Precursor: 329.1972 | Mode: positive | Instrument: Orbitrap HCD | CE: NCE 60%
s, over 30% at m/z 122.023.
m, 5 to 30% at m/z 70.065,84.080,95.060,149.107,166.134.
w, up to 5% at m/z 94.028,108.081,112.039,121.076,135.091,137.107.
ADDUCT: [M+H]+
FORMULA: C18H24N4O2
SMILES: CC(C)Oc1ccc(C(=O)N2CCCC(c3cnn(C)c3)C2)cn1
